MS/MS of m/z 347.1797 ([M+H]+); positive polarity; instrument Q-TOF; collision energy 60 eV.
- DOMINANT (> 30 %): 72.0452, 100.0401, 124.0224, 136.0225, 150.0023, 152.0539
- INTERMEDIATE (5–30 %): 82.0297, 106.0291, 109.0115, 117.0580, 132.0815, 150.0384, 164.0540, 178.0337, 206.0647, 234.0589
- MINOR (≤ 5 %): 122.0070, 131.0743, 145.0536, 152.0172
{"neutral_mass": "346.1715", "precursor_ion": "C19H27N2O2S+", "fragments": "178.0337 C9H8NOS+, 152.0539 C8H10NS+, 150.0384 C8H8NS+, 150.0023 C7H4NOS+, 136.0225 C7H6NS+, 124.0224 C6H6NS+, 100.0401 C4H6NO2+, 72.0452 C3H6NO+", "formula": "C19H26N2O2S", "rdbe": "8", "smiles": "CCC1(CNC(=O)CCC(=O)N2CCSc3ccccc32)CCC1"}
